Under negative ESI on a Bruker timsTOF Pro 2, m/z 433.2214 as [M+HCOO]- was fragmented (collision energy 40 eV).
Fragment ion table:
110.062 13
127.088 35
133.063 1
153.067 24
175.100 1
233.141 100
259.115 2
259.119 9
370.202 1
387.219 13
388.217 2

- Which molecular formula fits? C19H28N6O3
- Deduced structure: NC(=O)C1CCC(NC(=O)N2CCc3nnc(N4CCCOCC4)cc3C2)C1
- Compound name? N-[(1S,3R)-3-carbamoylcyclopentyl]-3-(1,4-oxazepan-4-yl)-5H,6H,7H,8H-pyrido[4,3-c]pyridazine-6-carboxamide
